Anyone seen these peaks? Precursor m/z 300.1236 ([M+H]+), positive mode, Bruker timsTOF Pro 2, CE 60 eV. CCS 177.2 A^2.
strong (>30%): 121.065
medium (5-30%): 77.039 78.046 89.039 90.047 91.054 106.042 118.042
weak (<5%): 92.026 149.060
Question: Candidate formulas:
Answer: C17H17NO4 (+1.9 ppm), C15H19F2NOS (+2.6 ppm), C15H22FNS2 (-4.8 ppm), C9H22ClN5O2S (-6.5 ppm); 33 CHNOPSFCl formulas within 10 ppm
Question: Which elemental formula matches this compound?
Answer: C17H17NO4
Question: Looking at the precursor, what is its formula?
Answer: C17H18NO4+
Question: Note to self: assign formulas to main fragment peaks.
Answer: 121.065 C8H9O+; 90.047 C7H6+; 77.039 C6H5+
Question: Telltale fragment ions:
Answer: 91.054 = benzyl/tropylium, 77.039 = phenyl
Question: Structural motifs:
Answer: ester, amide, methoxy, benzene ring
Question: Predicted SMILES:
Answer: COC(=O)c1ccc(CNC(=O)c2cccc(OC)c2)cc1
